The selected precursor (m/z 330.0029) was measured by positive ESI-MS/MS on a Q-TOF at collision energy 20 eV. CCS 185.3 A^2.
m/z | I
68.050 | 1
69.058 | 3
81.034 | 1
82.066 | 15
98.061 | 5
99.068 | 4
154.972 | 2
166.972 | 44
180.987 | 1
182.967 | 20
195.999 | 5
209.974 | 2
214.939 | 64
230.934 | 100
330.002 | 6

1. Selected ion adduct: [M+H]+
2. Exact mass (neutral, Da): 328.9947
3. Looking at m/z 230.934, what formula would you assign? C8H4ClO2S2+
4. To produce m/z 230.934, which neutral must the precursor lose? C5H9NO
5. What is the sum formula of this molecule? C13H12ClNO3S2
6. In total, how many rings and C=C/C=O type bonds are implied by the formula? 8
7. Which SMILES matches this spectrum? O=S(=O)(NC1C2COCC21)c1sc2ccccc2c1Cl
